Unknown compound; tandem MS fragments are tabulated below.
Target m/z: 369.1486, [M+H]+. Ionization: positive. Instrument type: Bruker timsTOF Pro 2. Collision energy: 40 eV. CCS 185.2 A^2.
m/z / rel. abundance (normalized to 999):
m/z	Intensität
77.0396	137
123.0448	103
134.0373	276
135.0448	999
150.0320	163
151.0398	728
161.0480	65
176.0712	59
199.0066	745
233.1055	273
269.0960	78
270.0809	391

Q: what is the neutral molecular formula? C17H24N2O5S. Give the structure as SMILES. CCN(CC)S(=O)(=O)c1ccc(OC)c(C(=O)N2C3COCC2C3)c1. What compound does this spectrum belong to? N,N-diethyl-4-methoxy-3-{3-oxa-6-azabicyclo[3.1.1]heptane-6-carbonyl}benzene-1-sulfonamide.
